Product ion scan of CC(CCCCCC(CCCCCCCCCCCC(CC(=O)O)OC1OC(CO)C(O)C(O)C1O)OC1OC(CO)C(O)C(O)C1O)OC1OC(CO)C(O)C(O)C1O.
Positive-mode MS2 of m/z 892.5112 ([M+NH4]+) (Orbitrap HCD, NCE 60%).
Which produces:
strong (>30%): 67.0540 [C5H7+] 69.0696 [C5H9+] 81.0696 [C6H9+] 95.0852 [C7H11+] 109.1009 [C8H13+]
medium (5-30%): 55.0540 [C4H7+] 79.0540 [C6H7+] 83.0852 [C6H11+] 85.0280 [C4H5O2+] 91.0539 [C7H7+] 93.0696 [C7H9+] 97.1009 [C7H13+] 107.0853 [C8H11+] 121.1009 [C9H13+] 123.1165 [C9H15+] 135.1166 [C10H15+]
